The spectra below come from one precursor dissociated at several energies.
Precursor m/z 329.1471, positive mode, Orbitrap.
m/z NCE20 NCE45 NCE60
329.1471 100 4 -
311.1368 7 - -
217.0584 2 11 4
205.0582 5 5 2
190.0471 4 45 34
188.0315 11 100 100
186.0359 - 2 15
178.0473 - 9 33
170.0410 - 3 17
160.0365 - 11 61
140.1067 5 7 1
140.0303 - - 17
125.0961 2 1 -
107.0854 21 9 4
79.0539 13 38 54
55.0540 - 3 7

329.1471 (C16H20F3N2O2+) is most intense at low collision energy but is overtaken by 188.0315 (C8H5F3NO+) at high collision energy.
Question: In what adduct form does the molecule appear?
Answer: [M+H]+
Question: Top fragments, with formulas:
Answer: 217.0584 C9H8F3N2O+; 190.0471 C8H7F3NO+; 188.0315 C8H5F3NO+; 170.0410 C8H6F2NO+; 160.0365 C7H5F3N+; 140.0303 C7H4F2N+; 107.0854 C8H11+; 79.0539 C6H7+
Question: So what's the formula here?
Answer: C16H19F3N2O2
Question: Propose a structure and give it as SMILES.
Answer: Cc1nc(C(F)(F)F)ccc1C(=O)N1CCC(O)C12CCCC2
